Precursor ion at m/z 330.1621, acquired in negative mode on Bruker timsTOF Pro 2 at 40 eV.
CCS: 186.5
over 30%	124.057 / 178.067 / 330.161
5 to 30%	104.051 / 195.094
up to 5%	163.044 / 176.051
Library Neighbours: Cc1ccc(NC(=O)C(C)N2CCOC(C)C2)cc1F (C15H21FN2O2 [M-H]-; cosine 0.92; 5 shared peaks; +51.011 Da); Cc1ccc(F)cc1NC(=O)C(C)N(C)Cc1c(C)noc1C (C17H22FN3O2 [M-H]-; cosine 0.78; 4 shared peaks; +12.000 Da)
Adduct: [M-H]-
Formula: C18H22FN3O2
Fragments: 195.094 C10H12FN2O-; 178.067 C10H9FNO-; 176.051 C10H7FNO-; 163.044 C9H6FNO-; 124.057 C7H7FN-; 104.051 C7H6N-
Smiles: Cc1ccc(NC(=O)C(C)N2CCC(c3ncco3)CC2)cc1F
